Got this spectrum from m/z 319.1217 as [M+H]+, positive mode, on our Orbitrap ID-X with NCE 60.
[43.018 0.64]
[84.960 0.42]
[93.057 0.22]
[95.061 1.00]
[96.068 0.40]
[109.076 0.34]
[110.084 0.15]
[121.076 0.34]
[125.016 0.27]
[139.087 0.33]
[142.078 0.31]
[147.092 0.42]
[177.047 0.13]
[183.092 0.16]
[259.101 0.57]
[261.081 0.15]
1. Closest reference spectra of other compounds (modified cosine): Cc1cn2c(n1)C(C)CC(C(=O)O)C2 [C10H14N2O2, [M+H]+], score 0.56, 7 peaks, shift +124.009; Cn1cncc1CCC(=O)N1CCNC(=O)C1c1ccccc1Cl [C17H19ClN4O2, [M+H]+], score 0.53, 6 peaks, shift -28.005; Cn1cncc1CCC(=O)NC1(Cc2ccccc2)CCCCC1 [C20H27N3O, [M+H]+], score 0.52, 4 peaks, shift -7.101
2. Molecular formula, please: C17H19ClN2O2
3. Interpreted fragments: 259.101 C15H16ClN2+; 95.061 C5H7N2+; 43.018 C2H3O+
4. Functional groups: ketone, alcohol, benzene ring, pyrazole, aryl chloride
5. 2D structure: CC(=O)C1C(c2ccc(Cl)cc2)c2c(n[nH]c2C)CC1(C)O
